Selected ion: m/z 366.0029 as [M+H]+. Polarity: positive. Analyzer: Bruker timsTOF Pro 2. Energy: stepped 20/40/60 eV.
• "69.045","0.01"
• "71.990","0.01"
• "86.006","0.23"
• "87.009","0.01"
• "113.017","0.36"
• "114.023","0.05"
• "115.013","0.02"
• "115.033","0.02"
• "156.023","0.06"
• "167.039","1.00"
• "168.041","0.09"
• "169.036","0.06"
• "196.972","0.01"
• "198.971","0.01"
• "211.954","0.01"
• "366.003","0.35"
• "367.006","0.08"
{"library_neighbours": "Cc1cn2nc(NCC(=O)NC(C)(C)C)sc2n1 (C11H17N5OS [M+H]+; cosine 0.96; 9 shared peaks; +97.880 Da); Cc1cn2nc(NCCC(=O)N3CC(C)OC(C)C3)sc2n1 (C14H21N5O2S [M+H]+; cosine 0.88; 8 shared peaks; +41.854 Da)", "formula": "C13H12BrN5OS", "fragments": "167.039 C6H7N4S+", "smiles": "Cc1cn2nc(NCC(=O)Nc3ccc(Br)cc3)sc2n1"}
